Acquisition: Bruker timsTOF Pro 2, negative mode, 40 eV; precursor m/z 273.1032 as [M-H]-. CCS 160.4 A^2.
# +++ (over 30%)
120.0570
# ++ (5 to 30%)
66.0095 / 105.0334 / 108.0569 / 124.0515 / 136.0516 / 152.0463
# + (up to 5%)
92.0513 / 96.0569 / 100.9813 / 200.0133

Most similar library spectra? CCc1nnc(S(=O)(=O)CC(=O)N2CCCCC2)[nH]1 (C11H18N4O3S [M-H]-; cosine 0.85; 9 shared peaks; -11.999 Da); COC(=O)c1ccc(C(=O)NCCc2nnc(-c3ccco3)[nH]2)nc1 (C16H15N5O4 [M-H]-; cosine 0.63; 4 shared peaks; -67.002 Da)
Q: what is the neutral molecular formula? C10H18N4O3S
Major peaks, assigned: 200.0133 C6H6N3O3S-; 66.0095 C2N3-
Substructures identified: amide, sulfone
Top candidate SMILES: CCc1nnc(S(=O)(=O)CC(=O)N(CC)CC)[nH]1
